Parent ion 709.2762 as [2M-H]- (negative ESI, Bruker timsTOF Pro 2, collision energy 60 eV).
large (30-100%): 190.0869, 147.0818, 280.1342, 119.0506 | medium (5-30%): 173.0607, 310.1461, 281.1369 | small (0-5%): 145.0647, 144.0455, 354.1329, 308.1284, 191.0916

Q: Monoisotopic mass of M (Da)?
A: 355.1420
Q: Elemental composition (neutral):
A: C20H21NO5
Q: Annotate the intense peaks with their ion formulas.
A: 280.1342 C18H18NO2-, 190.0869 C11H12NO2-, 147.0818 C10H11O-
Q: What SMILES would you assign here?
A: COc1ccc(CNC(=O)CC2CCOc3ccccc32)cc1C(=O)O
